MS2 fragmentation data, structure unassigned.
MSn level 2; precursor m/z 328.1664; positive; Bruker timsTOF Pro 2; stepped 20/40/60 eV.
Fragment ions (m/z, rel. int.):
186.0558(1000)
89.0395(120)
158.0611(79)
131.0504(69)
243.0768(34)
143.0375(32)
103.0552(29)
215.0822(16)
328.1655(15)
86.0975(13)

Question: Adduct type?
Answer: [M+H]+
Question: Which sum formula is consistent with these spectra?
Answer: C18H21N3O3
Question: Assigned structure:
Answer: N(C(=O)CNC(=O)c1cn(C)c(=O)c2ccccc12)C1CCCC1
